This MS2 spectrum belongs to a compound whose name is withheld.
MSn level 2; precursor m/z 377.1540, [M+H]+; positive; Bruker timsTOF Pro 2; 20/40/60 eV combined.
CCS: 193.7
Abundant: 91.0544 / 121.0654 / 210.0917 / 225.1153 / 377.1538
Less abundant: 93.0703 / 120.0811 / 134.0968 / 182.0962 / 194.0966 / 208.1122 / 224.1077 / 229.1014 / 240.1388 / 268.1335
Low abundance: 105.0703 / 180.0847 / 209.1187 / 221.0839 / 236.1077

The [M+H]+ assignment implies a neutral mass of 377.1540 - 1.0073 = 376.1467 Da.
The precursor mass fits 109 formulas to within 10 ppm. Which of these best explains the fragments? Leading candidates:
C17H18F2N6O2 +2.1 ppm, 96%
C19H24N2O4S +2.8 ppm, 97%
C17H21FN6OS -3.8 ppm, 97%
Fragment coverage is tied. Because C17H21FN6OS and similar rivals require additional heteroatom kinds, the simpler C19H24N2O4S is chosen (+2.8 ppm; RDBE 9).
Explained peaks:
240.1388 C16H18NO+, loss of C3H7NO3S
224.1077 C15H14NO+, loss of C4H11NO3S
134.0968 C9H12N+, loss of C10H13NO4S
121.0654 C8H9O+, loss of C11H16N2O3S
91.0544 C7H7+, loss of C12H18N2O4S; benzyl/tropylium
Substructure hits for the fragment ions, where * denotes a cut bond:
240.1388 *c1cc(C)c(C)c(NC(=O)Cc2ccccc2*)c1
121.0654 *Cc1ccccc1OC
91.0544 *Cc1ccccc1*
Conclusion: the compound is COc1ccccc1CC(=O)Nc1cc(S(=O)(=O)N(C)C)cc(C)c1C, formula C19H24N2O4S.
